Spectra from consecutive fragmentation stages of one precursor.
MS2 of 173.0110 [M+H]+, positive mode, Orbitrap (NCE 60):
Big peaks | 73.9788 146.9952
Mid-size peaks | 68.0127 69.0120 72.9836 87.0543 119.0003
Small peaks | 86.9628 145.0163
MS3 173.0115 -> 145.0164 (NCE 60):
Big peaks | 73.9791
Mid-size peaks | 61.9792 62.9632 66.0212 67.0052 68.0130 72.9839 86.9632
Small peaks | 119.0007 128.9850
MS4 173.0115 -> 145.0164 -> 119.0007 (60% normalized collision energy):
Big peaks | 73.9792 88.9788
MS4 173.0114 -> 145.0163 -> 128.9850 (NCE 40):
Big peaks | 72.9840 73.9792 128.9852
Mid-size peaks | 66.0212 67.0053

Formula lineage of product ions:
C6H6ClN2O2+ -(CO)-> C5H6ClN2O+ -(C2H2)-> C3H4ClN2O+
C6H6ClN2O2+ -(CO)-> C5H6ClN2O+ -(CH4)-> C4H2ClN2O+
1. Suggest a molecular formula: C6H5ClN2O2
2. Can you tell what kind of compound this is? Ethers
3. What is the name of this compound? 3-Chloro-6,7-dihydro-[1,4]dioxino[2,3-c]pyridazine
4. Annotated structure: Clc1cc2c(nn1)OCCO2
